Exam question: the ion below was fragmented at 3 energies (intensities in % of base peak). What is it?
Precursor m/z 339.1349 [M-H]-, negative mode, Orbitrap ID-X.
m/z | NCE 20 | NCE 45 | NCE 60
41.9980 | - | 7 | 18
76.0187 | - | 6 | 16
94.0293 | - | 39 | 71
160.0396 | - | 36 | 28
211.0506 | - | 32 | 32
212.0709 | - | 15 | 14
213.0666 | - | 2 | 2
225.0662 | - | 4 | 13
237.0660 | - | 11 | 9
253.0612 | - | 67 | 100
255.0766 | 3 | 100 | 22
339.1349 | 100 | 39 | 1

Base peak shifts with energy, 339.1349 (C19H19N2O4-) first, then 253.0612 (C14H9N2O3-) at the top of the ramp.
Best-fit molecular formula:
C19H20N2O4
Structure, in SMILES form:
c1(OC2CCOCC2)ccc(C(=O)Nc2cccc(C(C)=O)c2)cn1
Can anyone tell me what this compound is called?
N-(3-acetylphenyl)-6-(oxan-4-yloxy)pyridine-3-carboxamide
